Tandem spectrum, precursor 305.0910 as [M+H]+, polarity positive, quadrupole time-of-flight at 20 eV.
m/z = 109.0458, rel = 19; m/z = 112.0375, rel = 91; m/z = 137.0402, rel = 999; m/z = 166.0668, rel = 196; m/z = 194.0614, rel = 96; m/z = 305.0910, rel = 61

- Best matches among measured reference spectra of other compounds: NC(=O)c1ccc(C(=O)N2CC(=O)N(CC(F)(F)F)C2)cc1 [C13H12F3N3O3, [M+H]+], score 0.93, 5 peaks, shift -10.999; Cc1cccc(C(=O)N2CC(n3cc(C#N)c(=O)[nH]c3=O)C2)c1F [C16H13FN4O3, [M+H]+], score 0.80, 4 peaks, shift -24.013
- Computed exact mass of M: 304.0835
- Neutral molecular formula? C13H12F4N2O2
- Identify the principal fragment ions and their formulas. 194.0614 C10H9FNO2+; 166.0668 C9H9FNO+; 137.0402 C8H6FO+; 112.0375 C3H5F3N+
- Resolved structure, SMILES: Cc1cc(F)cc(C(=O)N2CC(=O)N(CC(F)(F)F)C2)c1
